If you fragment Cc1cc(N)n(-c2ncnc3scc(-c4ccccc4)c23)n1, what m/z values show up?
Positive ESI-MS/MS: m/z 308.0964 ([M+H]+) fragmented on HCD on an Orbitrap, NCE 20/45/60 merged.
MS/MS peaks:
mz,intensity,formula
98.0710,6,C4H8N3+
200.0402,5,
211.0324,14,C12H7N2S+
226.0434,22,
227.0511,8,
266.0743,5,
267.0698,9,
308.0962,100,C16H14N5S+
